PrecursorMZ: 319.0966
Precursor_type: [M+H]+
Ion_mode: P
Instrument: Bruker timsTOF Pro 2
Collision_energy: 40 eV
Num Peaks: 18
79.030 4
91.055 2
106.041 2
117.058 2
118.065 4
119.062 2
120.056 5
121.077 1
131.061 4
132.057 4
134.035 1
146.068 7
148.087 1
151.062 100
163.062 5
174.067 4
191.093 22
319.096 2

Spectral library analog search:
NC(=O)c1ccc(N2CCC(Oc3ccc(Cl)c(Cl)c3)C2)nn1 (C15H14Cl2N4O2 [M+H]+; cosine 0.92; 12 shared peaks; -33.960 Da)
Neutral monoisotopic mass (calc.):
318.0884
From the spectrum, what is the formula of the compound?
C15H15ClN4O2
Formula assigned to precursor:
C15H16ClN4O2+
Loss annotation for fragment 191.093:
C6H5ClO
Proposed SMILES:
NC(=O)c1ccc(N2CCC(Oc3cccc(Cl)c3)C2)nn1
Which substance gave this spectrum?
6-[3-(3-chlorophenoxy)pyrrolidin-1-yl]pyridazine-3-carboxamide
